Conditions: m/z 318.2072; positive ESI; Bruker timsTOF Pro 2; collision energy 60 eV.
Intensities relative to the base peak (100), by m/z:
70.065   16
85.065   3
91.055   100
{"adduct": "[M+H]+", "candidate_formulas": "C12H27N7OS (+0.5 ppm), C16H28FNO4 (-1.0 ppm), C19H27NO3 (+2.6 ppm), C17H24FN5 (-5.2 ppm), C16H31NO3S (-8.0 ppm); 12 CHNOPSFCl formulas within 10 ppm", "formula": "C19H27NO3", "smiles": "O=C(C1CCCOC1)N1CCC(OCCCc2ccccc2)C1", "name": "1-(oxane-3-carbonyl)-3-(3-phenylpropoxy)pyrrolidine"}
